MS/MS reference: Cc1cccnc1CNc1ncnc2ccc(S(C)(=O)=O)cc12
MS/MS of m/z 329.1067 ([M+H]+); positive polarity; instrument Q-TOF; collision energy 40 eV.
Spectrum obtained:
strong (>30%): 106.0655 [C7H8N+]
medium (5-30%): 77.0392 [C6H5+] 79.0546 121.0766 [C7H9N2+] 209.0389 [C9H9N2O2S+] 222.1029 224.0497 [C9H10N3O2S+] 233.0952 [C15H11N3+] 250.1221 [C15H14N4+] 312.0808 [C16H14N3O2S+] 329.1070 [C16H17N4O2S+]
weak (<5%): 94.0657 [C6H8N+] 123.0919 [C7H11N2+] 130.0527 [C8H6N2+] 145.0634 223.1102 236.0495 [C10H10N3O2S+] 249.1144 [C15H13N4+] 302.0969
